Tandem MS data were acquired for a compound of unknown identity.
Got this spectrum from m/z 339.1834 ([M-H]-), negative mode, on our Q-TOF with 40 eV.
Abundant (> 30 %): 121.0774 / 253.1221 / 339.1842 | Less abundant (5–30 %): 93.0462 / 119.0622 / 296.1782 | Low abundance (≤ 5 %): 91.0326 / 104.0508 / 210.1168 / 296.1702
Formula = C19H24N4O2
Smiles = O=C(Nc1ccc(CN2CCOCC2)cc1)c1[nH]nc2c1CCCC2
Name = N-{4-[(morpholin-4-yl)methyl]phenyl}-4,5,6,7-tetrahydro-2H-indazole-3-carboxamide
